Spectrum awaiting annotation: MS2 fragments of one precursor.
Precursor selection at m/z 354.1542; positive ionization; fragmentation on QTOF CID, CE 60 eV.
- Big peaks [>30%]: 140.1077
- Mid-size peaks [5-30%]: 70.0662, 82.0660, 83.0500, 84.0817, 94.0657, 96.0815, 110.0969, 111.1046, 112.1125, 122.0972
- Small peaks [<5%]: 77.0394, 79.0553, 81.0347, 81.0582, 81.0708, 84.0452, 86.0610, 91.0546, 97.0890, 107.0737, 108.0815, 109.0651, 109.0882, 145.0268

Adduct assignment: [M+H]+. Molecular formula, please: C16H18F3N5O. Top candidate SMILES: FC(F)(F)c1ccc(-n2nnnc2CN2CCCC3COCC32)cc1.
